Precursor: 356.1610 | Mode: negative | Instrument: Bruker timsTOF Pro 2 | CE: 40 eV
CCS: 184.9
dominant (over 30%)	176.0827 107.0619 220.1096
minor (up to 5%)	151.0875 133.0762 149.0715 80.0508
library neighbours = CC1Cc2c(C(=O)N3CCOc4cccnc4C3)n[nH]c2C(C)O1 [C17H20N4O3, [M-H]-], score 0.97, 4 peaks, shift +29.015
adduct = [M-H]-
neutral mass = 357.1689
candidate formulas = C19H23N3O4 (-1.6 ppm), C15H30F2NO2PS (-5.6 ppm), C18H28ClNO4 (-6.7 ppm), C20H21F2N3O (+8.4 ppm), C19H23F4NO (-9.2 ppm); 55 CHNOPSFCl formulas within 10 ppm
formula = C19H23N3O4
fragments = 220.1096 C11H14N3O2-; 176.0827 C9H10N3O-; 151.0875 C8H11N2O-; 107.0619 C6H7N2-
groups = amide, methoxy, benzene ring, pyrazole
smiles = COc1ccc2c(c1)CN(C(=O)c1n[nH]c3c1CC(C)OC3C)CCO2
